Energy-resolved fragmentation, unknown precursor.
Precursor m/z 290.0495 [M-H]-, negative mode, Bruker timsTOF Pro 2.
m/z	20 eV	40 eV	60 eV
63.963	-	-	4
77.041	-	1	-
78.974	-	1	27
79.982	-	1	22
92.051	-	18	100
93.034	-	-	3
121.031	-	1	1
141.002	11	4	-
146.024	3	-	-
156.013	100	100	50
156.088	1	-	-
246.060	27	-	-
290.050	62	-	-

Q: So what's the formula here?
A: C14H13NO4S
Q: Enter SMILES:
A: O=C(O)c1ccc(CNS(=O)(=O)c2ccccc2)cc1
Q: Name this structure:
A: 4-(benzenesulfonamidomethyl)benzoic acid
